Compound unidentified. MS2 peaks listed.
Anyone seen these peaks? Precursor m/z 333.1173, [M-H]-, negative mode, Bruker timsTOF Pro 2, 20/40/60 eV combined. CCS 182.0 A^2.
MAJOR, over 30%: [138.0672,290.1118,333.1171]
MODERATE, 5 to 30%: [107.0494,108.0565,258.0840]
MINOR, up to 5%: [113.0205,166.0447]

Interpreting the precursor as [M-H]- gives M = 333.1173 + 1.0073, i.e. 334.1246 Da.
10 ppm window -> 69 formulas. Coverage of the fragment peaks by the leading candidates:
C11H22N6O2S2 0.0 ppm, 100%
C16H16F2N4O2 +1.3 ppm, 100%
C11H14N10O3 -1.4 ppm, 100%
C10H18N6O7 +2.6 ppm, 100%
Explained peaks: C16H16F2N4O2 ties C11H14N10O3. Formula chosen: C16H16F2N4O2 (+1.3 ppm, RDBE 10).
Given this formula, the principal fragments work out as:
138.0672 C6H8N3O-, loss of C10H7F2NO
108.0565 C5H6N3-, loss of C11H9F2NO2
Substructures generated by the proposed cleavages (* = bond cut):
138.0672 *Nc1cc(COC)ncn1
108.0565 *Cc1cc(N*)ncn1
The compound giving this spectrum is 5,7-difluoro-N-[6-(methoxymethyl)pyrimidin-4-yl]-1,2,3,4-tetrahydroisoquinoline-2-carboxamide, C16H16F2N4O2, SMILES COCc1cc(NC(=O)N2CCc3c(F)cc(F)cc3C2)ncn1.
